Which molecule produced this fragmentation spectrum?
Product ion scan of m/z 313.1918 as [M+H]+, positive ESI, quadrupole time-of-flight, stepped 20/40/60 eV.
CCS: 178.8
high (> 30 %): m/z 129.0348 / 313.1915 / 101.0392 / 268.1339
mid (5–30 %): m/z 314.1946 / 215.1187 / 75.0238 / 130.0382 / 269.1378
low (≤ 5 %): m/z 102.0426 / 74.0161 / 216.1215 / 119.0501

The [M+H]+ assignment implies a neutral mass of 313.1918 - 1.0073 = 312.1845 Da.
Of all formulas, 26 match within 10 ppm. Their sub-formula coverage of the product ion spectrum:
C12H24N8S +0.2 ppm, 82%
C16H25FN2O3 -1.3 ppm, 65%
C19H24N2O2 +2.4 ppm, 88%
C14H25ClN6 +5.1 ppm, 64%
C19H24N2O2 (+2.4 ppm, RDBE 9) gives the best fit to the product ions.
Here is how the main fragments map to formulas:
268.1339 C17H18NO2+, loss of dimethylamine or ethylamine (C2H7N)
215.1187 C13H15N2O+, loss of C6H10O
129.0348 C9H5O+, loss of C10H20N2O
101.0392 C8H5+, loss of C11H20N2O2
75.0238 C6H3+, loss of C13H22N2O2
Possible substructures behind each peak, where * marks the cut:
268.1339 *C1CN(C(=O)c2ccc(C#C)cc2)CC12CCOCC2
215.1187 *C(CN(*)C(=O)c1ccc(C#C)cc1)N(C)C
129.0348 *C(=O)c1ccc(C#C)cc1
101.0392 *c1ccc(C#C)cc1
This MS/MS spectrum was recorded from C#Cc1ccc(C(=O)N2CC(N(C)C)C3(CCOCC3)C2)cc1, which has the formula C19H24N2O2.
